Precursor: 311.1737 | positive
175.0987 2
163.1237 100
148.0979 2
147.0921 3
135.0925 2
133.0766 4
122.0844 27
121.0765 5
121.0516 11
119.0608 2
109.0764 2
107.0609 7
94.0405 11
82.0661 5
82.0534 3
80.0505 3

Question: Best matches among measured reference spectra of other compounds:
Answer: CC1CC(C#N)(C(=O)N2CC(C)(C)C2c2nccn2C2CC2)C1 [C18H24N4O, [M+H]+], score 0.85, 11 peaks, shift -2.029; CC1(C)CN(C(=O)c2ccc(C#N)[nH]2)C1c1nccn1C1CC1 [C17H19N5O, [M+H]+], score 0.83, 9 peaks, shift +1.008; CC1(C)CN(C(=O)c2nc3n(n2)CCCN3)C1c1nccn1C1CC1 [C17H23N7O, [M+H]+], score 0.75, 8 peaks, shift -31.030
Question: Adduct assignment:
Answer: [M+H]+
Question: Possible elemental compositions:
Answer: C12H19FN8O (-0.5 ppm), C15H18N8 (+3.2 ppm), C11H26N4O4S (-3.4 ppm); 24 CHNOPSFCl formulas within 10 ppm
Question: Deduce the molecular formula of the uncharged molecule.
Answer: C15H18N8
Question: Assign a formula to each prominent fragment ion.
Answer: 163.1237 C10H15N2+; 122.0844 C7H10N2+; 121.0765 C7H9N2+; 107.0609 C6H7N2+; 82.0661 C5H8N+
Question: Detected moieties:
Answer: imidazole
Question: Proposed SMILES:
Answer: CC1(C)CN(c2nccn3nnnc23)C1c1nccn1C1CC1
Question: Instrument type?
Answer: Bruker timsTOF Pro 2
Question: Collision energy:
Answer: 40 eV
Question: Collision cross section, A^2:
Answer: 169.1
